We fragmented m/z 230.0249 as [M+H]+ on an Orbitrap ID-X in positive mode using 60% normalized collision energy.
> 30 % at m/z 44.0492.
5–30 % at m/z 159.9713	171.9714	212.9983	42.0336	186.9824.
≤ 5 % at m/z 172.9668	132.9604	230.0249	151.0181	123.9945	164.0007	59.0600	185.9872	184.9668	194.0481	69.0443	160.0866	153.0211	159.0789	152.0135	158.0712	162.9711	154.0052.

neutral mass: 229.0174
formula: C9H9Cl2N3
class: Benzenoids > Benzene and substituted derivatives > Halobenzenes
smiles: Clc1cccc(Cl)c1NC1=NCCN1
name: clonidine
